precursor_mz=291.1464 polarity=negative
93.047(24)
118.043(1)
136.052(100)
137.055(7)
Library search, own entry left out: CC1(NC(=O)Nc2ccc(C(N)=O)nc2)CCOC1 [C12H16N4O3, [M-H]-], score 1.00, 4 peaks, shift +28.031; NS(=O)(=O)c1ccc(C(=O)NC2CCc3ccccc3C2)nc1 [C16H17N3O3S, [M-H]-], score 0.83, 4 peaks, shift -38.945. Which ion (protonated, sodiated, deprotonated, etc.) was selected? [M-H]-. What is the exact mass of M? 292.1535. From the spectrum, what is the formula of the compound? C14H20N4O3. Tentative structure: c1cc(C(N)=O)ncc1NC(=O)NC1CCOC(C)(C)C1. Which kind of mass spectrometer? Bruker timsTOF Pro 2. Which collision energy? 40 eV. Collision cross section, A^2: 177.9.
